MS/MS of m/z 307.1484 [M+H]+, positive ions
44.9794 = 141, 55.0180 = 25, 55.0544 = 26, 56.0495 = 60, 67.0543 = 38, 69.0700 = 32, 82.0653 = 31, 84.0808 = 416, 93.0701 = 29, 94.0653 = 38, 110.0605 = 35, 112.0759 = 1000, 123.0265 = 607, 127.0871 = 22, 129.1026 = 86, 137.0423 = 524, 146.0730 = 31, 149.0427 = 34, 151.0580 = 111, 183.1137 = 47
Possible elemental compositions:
C9H22N8S2 (+0.8 ppm), C10H21F3N2O5 (+2.8 ppm), C16H22N2O2S (+3.0 ppm); 15 CHNOPSFCl formulas within 5 ppm
Which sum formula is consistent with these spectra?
C16H22N2O2S
Key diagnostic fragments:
84.0808 = tetrahydropyridinium (piperidine type)
Structural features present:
amide; thioether; benzene ring; piperidine
Annotation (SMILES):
Cc1ccc(SCCC(=O)N2CCC(C(N)=O)CC2)cc1
Chemical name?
1-(3-p-Tolylsulfanyl-propionyl)-piperidine-4-carboxylic acid amide
Instrument:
Orbitrap ID-X
Which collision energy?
NCE 60
